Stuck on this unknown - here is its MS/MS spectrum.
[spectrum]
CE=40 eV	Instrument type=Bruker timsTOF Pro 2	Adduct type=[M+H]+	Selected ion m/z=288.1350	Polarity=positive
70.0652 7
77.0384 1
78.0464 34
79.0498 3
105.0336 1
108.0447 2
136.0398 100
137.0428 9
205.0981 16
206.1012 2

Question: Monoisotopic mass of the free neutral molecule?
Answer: 287.1270
Question: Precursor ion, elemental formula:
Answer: C15H18N3O3+
Question: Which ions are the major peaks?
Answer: 205.0981 C11H13N2O2+; 136.0398 C7H6NO2+; 78.0464 C6H6+; 70.0652 C4H8N+
Question: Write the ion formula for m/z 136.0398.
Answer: C7H6NO2+
Question: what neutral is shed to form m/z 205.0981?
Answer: C4H5NO
Question: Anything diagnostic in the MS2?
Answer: 70.0652 = pyrrolinium (proline/pyrrolidine immonium)
Question: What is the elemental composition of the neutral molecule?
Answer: C15H17N3O3
Question: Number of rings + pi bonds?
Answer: 9
Question: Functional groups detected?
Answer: tertiary amine; nitro; benzene ring; pyrrolidine
Question: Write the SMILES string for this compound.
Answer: Cc1cc(C2CCCN2Cc2ccccc2[N+](=O)[O-])no1
